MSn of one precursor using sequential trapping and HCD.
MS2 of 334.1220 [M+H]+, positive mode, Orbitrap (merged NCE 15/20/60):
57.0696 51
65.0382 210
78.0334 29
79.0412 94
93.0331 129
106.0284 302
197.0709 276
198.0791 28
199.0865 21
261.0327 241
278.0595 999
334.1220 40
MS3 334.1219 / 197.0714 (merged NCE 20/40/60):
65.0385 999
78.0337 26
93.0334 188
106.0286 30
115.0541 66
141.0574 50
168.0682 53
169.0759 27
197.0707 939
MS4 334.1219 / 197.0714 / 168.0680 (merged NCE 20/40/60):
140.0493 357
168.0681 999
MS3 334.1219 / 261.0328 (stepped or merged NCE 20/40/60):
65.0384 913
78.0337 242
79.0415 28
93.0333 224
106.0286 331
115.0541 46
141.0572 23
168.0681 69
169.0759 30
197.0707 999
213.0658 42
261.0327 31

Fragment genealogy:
C16H20N3O3S+, minus C4H11NO2S gives C12H9N2O+, minus CHO gives C11H8N2+
C16H20N3O3S+, minus C4H11N gives C12H9N2O3S+
- Neutral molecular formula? C16H19N3O3S
- Predicted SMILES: CC(C)(C)NS(=O)(=O)c1ccc(NC(=O)c2ccncc2)cc1
